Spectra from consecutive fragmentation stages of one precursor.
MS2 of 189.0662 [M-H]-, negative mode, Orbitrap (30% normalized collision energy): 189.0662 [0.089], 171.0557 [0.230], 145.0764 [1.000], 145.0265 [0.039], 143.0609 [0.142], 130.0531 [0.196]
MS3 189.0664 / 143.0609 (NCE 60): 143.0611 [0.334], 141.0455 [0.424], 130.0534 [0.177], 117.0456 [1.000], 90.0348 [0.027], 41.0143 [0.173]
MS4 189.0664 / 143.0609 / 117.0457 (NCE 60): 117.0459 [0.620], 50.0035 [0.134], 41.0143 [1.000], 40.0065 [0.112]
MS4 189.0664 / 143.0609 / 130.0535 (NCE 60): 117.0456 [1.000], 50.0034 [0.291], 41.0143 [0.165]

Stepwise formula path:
C10H9N2O2-, minus CH2O2 gives C9H7N2-, minus C2H2 gives C7H5N2-
C10H9N2O2-, minus CH2O2 gives C9H7N2-, minus CH gives C8H6N2-
formula	C10H10N2O2
name	Procodazole
smiles	c1ccc2[nH]c(CCC(=O)O)nc2c1
